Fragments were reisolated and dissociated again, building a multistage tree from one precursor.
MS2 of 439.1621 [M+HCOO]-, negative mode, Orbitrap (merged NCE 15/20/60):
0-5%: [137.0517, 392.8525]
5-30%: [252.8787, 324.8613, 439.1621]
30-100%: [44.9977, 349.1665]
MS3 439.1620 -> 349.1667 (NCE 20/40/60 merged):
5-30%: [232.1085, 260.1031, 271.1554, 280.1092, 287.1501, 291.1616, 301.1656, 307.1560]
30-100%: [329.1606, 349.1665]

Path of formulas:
C19H24FN4O7- -(C2H2O4)-> C17H22FN4O3-
Based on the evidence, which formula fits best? C18H23FN4O5. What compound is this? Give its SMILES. CC(=O)NCC1CN(c2ccc(N3CCN(C(=O)CO)CC3)c(F)c2)C(=O)O1. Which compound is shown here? Eperezolid.
